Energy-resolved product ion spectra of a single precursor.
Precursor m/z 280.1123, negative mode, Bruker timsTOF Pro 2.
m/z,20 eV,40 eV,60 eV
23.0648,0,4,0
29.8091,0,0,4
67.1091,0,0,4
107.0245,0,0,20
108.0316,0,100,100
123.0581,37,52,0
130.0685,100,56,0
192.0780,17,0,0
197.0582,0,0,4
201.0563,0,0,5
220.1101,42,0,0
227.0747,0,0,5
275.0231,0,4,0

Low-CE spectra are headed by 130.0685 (C6H12NS-); high-CE spectra are headed by 108.0316 (C5H4N2O-).
Adduct: [M-H]-
Fragments: 220.1101 C11H14N3O2-; 192.0780 C9H10N3O2-; 130.0685 C6H12NS-; 108.0316 C5H4N2O-; 107.0245 C5H3N2O-
Formula: C13H19N3O2S
Smiles: C1N(C(=O)Nc2ccc(=O)n(C)c2)CCSC1(C)C
